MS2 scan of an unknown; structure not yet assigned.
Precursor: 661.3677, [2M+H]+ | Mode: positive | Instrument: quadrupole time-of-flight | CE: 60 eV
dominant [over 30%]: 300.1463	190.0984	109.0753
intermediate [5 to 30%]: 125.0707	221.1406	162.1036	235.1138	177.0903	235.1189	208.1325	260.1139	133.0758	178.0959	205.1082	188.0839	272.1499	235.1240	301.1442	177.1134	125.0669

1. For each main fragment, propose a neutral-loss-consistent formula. 190.0984 C10H12N3O+, 188.0839 C10H10N3O+, 162.1036 C9H12N3+
2. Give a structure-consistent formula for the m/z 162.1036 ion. C9H12N3+
3. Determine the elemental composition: C16H22N6O2
4. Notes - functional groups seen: lactam, secondary amine, pyrazole
5. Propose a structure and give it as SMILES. Cc1c(C2C(NCc3nc(C4CC4)no3)CC(=O)N2C)cnn1C
